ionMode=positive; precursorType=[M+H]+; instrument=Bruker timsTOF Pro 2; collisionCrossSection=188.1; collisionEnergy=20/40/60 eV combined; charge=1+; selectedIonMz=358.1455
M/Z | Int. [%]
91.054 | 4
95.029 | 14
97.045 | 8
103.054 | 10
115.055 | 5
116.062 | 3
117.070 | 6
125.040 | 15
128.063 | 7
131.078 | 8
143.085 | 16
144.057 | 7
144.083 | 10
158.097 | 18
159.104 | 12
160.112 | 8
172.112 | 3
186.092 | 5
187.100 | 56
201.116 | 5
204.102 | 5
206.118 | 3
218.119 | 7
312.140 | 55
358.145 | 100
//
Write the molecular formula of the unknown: C20H20FNO4
Any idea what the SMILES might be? O=C(COc1ccc(F)cc1)N1CCC(C(=O)O)(c2ccccc2)CC1
